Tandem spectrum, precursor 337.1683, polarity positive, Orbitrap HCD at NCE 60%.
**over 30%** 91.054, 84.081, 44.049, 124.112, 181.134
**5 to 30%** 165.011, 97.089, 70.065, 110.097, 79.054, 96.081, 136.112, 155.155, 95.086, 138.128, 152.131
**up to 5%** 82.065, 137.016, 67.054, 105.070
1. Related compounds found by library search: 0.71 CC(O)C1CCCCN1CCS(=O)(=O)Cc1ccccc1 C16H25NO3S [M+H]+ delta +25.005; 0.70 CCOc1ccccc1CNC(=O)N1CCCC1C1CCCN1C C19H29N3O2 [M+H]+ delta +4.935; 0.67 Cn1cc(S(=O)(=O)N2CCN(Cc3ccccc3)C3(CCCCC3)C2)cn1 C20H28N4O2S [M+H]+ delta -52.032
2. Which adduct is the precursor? [M+H]+
3. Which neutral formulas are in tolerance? C14H26FN2O4P (-1.2 ppm), C18H25ClN2O2 (+1.7 ppm), C16H24N4O2S (-2.9 ppm), C17H30Cl2O2 (-3.8 ppm); 21 CHNOPSFCl formulas within 5 ppm
4. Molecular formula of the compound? C18H25ClN2O2
5. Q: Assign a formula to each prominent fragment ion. 181.134 C10H17N2O+; 165.011 C9H6ClO+; 124.112 C8H14N+; 97.089 C6H11N+; 91.054 C7H7+; 84.081 C5H10N+; 70.065 C4H8N+; 44.049 C2H6N+
6. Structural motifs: amide, alcohol, tertiary amine, benzene ring, pyrrolidine, aryl chloride
7. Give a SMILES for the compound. CN1CCCC1C1CCCN1C(=O)CC(O)c1ccc(Cl)cc1
